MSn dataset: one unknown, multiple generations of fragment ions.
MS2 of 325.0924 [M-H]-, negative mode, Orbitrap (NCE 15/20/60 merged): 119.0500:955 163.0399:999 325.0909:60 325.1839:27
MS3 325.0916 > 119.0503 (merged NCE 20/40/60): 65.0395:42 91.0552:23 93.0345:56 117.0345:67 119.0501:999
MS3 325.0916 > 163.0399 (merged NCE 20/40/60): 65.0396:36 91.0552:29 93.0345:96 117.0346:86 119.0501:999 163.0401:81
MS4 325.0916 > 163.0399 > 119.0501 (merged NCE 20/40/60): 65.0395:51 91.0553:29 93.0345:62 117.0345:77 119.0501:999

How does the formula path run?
C15H17O8- -(C7H10O7)-> C8H7O-
C15H17O8- -(C6H10O5)-> C9H7O3- -(CO2)-> C8H7O-
FORMULA: C15H18O8
CLASS: Cinnamic acids and derivatives / Hydroxycinnamic acids and derivatives
SMILES: O=C(C=Cc1ccccc1O)OC1OC(CO)C(O)C(O)C1O
